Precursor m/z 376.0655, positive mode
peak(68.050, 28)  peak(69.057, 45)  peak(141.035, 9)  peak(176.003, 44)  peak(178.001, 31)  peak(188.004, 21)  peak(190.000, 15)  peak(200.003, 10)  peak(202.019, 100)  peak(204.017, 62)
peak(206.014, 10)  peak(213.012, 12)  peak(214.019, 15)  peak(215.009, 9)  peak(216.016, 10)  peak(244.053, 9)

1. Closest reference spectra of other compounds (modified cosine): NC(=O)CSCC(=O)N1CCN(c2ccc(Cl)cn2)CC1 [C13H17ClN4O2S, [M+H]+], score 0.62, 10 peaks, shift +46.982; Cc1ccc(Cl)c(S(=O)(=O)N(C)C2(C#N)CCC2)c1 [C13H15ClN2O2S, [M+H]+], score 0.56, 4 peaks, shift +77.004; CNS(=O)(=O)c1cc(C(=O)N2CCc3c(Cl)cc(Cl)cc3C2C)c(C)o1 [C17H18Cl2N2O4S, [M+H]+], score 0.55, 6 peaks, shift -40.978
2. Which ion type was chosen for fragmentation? [M+H]+
3. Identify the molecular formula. C15H19Cl2N3O2S
4. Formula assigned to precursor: C15H20Cl2N3O2S+
5. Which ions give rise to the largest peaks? 214.019 C10H10Cl2N+, 200.003 C9H8Cl2N+, 188.004 C8H8Cl2N+, 176.003 C7H8Cl2N+, 69.057 C4H7N+, 68.050 C4H6N+
6. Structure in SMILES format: N#CCCCS(=O)(=O)N1CCCN(c2ccc(Cl)c(Cl)c2)CC1
7. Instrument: Bruker timsTOF Pro 2
8. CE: 40 eV
9. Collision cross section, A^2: 182.5
